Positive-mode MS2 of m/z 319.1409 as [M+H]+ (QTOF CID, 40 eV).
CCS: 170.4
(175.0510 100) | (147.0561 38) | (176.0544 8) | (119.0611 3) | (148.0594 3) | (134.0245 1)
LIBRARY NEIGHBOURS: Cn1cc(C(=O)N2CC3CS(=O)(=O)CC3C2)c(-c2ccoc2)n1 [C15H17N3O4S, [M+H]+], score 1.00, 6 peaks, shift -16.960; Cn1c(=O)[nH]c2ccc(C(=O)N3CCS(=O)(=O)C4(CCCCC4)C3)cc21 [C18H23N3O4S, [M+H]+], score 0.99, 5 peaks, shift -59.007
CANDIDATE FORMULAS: C15H18N4O4 (+2.6 ppm), C10H18F4N4O3 (+6.7 ppm), C16H19FN4S (+6.8 ppm); 43 CHNOPSFCl formulas within 10 ppm
FORMULA: C15H18N4O4
PRECURSOR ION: C15H19N4O4+
FRAGMENTS: 175.0510 C9H7N2O2+; 147.0561 C8H7N2O+; 119.0611 C7H7N2+
SMILES: CNC(=O)C1CN(C(=O)c2cn(C)nc2-c2ccoc2)CCO1
